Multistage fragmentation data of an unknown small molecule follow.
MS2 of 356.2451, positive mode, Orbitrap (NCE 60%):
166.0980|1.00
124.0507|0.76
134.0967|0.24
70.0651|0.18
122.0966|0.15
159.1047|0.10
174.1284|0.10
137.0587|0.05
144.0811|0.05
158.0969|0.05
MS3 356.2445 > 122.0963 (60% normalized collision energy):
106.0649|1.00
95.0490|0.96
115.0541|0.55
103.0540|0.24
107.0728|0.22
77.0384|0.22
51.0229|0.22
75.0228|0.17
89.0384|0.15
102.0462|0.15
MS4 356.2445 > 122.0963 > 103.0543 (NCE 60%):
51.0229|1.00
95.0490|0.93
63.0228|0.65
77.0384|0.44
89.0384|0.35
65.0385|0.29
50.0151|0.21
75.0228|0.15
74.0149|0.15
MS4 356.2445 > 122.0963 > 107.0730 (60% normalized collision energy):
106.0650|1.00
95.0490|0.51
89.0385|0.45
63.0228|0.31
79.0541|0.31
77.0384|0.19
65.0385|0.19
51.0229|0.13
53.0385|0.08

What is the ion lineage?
C20H30N5O+ -(C12H18N4O)-> C8H12N+ -(H5N)-> C8H7+
C20H30N5O+ -(C12H18N4O)-> C8H12N+ -(CH3)-> C7H9N+
Question: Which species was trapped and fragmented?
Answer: [M+H]+
Question: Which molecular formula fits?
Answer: C20H29N5O
Question: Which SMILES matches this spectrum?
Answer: CCCc1cc(NC(=O)N2Cc3ccccc3N(C)CC2CC)n(C)n1
